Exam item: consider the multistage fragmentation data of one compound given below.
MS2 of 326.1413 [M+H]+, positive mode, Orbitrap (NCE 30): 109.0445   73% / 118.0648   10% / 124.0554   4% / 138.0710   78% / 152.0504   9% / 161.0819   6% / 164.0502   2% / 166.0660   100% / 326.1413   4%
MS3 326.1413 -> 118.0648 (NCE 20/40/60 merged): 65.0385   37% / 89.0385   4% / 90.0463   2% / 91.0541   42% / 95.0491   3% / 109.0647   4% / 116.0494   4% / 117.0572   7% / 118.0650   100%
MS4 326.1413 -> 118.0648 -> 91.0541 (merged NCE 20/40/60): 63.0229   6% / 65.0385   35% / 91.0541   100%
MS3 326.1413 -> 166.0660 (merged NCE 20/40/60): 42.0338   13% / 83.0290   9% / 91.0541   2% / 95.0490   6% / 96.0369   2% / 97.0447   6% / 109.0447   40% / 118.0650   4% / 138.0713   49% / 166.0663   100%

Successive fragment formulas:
C17H17FN5O+ -(C9H9FN4O)-> C8H8N+ -(CHN)-> C7H7+
C17H17FN5O+ -(C8H8N4)-> C9H9FNO+
formula	C17H16FN5O
smiles	Cc1ccc(-c2nnn(CC(=O)N(C)c3ccc(F)cc3)n2)cc1
